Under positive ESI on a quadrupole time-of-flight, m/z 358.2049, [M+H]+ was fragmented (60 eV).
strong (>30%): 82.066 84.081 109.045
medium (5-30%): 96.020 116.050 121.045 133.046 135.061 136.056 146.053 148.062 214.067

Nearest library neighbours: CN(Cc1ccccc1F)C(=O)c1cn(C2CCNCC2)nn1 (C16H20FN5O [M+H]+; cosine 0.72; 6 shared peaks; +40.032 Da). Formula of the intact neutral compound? C19H24FN5O. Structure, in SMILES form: N1CCC(n2cc(C(=O)N3CCC(C)C3c3cccc(F)c3)nn2)CC1.
